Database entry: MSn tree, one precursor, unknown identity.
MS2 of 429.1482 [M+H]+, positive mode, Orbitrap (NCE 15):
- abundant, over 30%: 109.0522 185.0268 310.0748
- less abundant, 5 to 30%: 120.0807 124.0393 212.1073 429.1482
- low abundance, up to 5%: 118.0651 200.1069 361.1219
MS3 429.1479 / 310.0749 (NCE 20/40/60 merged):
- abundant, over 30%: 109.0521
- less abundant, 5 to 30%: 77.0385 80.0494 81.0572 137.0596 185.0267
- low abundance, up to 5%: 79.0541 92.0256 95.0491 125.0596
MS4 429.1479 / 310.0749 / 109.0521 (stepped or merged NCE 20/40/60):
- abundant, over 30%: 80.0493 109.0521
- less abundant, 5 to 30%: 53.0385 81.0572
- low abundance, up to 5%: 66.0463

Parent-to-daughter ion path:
C22H25N2O5S+, minus C8H9N gives C14H16NO5S+, minus C8H9O4S gives C6H7NO+
1. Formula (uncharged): C22H24N2O5S
2. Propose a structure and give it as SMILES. COc1ccc(OC)c(S(=O)(=O)NCC(c2ccco2)N2CCc3ccccc32)c1
